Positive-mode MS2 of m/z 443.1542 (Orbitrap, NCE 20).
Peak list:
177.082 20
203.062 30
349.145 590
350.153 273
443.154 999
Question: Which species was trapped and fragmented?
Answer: [M+H]+
Question: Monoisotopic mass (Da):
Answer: 442.1475
Question: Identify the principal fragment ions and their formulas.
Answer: 349.145 C20H18FN4O+
Question: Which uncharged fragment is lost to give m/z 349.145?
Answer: C2H6O2S
Question: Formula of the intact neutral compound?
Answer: C22H23FN4O3S
Question: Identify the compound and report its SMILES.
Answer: CCS(=O)(=O)N1CCCc2cc(NC(=O)c3cc(-c4ccc(F)cc4)nn3C)ccc21
